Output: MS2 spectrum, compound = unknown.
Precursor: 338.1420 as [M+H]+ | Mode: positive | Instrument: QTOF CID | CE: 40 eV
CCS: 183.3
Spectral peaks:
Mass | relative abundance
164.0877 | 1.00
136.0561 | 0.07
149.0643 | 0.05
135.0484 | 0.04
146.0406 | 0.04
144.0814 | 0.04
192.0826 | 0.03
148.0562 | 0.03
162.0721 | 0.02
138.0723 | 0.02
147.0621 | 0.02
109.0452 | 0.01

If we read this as [M+H]+, the neutral should be 338.1420 - 1.0073 = 337.1347 Da.
10 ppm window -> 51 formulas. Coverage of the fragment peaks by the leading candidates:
C15H17F2N5O2 -0.9 ppm, 99%
C16H21FN3O2P -2.4 ppm, 99%
C18H16FN5O +2.5 ppm, 97%
Coverage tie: C18H16FN5O and C15H17F2N5O2. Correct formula C18H16FN5O, mass error +2.5 ppm, RDBE 13.
My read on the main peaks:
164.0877 C10H11FN+, loss of C8H6N4O
149.0643 C9H8FN+, loss of C9H9N4O
146.0406 C9H5FN+, loss of C9H12N4O
136.0561 C8H7FN+, loss of C10H10N4O
135.0484 C8H6FN+, loss of C10H11N4O
Structural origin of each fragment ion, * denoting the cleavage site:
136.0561 *N1CCc2ccc(F)cc21
135.0484 *N1CCc2ccc(F)cc21
Note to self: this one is CC(C(=O)N1CCc2ccc(F)cc21)n1nnc(-c2ccccc2)n1, C18H16FN5O.
